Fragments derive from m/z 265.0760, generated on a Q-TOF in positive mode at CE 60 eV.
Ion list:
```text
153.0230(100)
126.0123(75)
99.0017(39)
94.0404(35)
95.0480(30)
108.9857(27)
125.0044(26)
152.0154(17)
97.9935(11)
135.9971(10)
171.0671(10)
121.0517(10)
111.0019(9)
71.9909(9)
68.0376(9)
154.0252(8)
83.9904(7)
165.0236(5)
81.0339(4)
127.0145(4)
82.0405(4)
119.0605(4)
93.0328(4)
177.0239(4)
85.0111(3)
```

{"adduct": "[M+H]+", "formula": "C11H12N4O2S", "smiles": "COC(=O)C(Sc1nc2ncncc2[nH]1)C1CC1"}
